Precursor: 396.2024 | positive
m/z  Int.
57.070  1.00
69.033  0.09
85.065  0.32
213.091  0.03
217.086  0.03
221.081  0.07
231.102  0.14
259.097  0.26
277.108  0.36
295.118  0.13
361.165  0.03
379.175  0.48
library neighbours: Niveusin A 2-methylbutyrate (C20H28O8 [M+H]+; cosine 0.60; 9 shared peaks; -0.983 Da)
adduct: [M+NH4]+
formula: C20H26O7
fragments: 379.175 C20H27O7+, 277.108 C15H17O5+, 259.097 C15H15O4+, 85.065 C5H9O+, 57.070 C4H9+
diagnostic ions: 57.070 = butyl cation
class: Terpene lactones
smiles: C=C1C(=O)OC2C1CC(=O)C(C)C(O)(C(=O)C=CC)C2OC(=O)C(C)CC
reported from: Ratibida columnifera
instrument: Orbitrap ID-X
collision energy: NCE 20%
